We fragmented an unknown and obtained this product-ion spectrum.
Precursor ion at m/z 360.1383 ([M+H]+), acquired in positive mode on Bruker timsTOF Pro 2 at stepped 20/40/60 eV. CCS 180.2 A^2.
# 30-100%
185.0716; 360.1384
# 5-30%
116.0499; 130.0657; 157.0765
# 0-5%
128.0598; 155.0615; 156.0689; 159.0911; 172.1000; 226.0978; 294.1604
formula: C18H21N3O3S
smiles: C=CCN(C(=O)c1ccc(-n2nccc2C)cc1)C1CCS(=O)(=O)C1
